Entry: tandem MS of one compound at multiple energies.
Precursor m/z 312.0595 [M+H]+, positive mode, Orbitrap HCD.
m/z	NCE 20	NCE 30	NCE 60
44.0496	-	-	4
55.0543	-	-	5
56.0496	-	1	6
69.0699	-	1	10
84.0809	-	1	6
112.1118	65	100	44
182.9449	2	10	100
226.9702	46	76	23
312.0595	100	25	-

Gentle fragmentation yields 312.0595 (C14H19BrNO2+) as the main ion, while stronger fragmentation makes 182.9449 (C7H4BrO+) the main ion.
fragments: 226.9702 C9H8BrO2+; 182.9449 C7H4BrO+; 112.1118 C7H14N+; 69.0699 C5H9+
formula: C14H18BrNO2
smiles: O=C(OCCN1CCCCC1)c1ccc(Br)cc1
name: 2-(piperidin-1-yl)ethyl 4-bromobenzoate
